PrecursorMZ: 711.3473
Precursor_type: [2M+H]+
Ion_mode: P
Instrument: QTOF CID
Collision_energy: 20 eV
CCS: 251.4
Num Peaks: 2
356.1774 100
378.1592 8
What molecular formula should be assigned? C20H22FN3O2.
